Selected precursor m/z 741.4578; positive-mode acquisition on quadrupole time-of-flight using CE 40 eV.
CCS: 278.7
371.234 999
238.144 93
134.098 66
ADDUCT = [2M+H]+
NEUTRAL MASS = 370.2256
FORMULA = C22H30N2O3
SMILES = Cc1cccc(N2CC(C(=O)N3CCC(C4CCOC4)CC3)CC2=O)c1C
